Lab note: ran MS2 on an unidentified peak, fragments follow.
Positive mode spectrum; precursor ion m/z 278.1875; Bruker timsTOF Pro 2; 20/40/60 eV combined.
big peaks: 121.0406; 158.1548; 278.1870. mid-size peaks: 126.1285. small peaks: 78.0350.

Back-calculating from [M+H]+, 278.1875 - 1.0073 yields a neutral mass of 277.1802 Da.
Of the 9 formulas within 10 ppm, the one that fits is C15H23N3O2 (+4.3 ppm, RDBE 6).
Fragment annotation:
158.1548 C9H20NO+, loss of C6H4N2O
126.1285 C8H16N+, loss of C7H8N2O2
121.0406 C6H5N2O+, loss of C9H19NO
Our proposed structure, c1cncc(NC(=O)N2CCCC2(CCC)COC)c1, matches the formula C15H23N3O2.
Note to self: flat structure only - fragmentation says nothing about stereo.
